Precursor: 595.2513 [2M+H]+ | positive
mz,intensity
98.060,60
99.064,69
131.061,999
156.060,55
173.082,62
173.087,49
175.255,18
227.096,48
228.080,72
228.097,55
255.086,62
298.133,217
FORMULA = C15H15N5O2
GROUPS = lactam, pyridine
SMILES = CN1CC(c2nc(Cc3c[nH]c4ncccc34)no2)CC1=O
INSTRUMENT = Bruker timsTOF Pro 2
COLLISION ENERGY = 60 eV
CCS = 224.2
